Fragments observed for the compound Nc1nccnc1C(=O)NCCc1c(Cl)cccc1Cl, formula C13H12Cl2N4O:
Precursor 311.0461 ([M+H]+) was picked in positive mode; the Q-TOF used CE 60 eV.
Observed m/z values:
m/z=67.029 | i=513
m/z=75.023 | i=90 | ann=C6H3+
m/z=94.041 | i=999 | ann=C4H4N3+
m/z=96.055 | i=31 | ann=C4H6N3+
m/z=101.039 | i=442 | ann=C8H5+
m/z=102.047 | i=532 | ann=C8H6+
m/z=129.046 | i=20
m/z=137.016 | i=212 | ann=C8H6Cl+
m/z=172.991 | i=49 | ann=C8H7Cl2+
